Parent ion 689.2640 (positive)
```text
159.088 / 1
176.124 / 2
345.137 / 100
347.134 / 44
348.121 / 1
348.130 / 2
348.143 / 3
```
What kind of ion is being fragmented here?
[2M+H]+
Monoisotopic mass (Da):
344.1292
Which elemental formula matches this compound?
C19H21ClN2O2
Major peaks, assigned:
345.137 C19H22ClN2O2+
Instrument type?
Bruker timsTOF Pro 2
Energy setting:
40 eV
Collision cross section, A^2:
259.8
